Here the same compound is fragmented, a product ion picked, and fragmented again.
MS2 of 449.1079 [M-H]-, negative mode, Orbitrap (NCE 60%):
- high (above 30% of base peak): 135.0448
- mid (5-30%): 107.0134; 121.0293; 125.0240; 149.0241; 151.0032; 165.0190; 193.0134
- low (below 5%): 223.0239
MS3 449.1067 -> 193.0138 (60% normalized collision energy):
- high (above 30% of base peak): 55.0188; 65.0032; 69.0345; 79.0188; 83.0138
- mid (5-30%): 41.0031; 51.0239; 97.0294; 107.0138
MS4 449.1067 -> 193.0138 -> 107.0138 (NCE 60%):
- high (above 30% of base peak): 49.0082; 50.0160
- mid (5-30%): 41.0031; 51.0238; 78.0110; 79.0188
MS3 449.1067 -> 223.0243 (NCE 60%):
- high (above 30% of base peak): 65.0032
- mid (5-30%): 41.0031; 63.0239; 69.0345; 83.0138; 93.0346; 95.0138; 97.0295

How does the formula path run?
C21H21O11- -(C12H16O6)-> C9H5O5- -(C3H2O3)-> C6H3O2-
C21H21O11- -(C11H14O5)-> C10H7O6-
{"formula": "C21H22O11", "name": "2-(3,4-dihydroxyphenyl)-5,7-dihydroxy-6-[3,4,5-trihydroxy-6-(hydroxymethyl)oxan-2-yl]-2,3-dihydrochromen-4-one", "smiles": "C1(O)C(O)C(CO)OC(c2c(O)cc3c(c2O)C(=O)CC(c2ccc(O)c(O)c2)O3)C1O", "main_genus": "Aspalathus"}
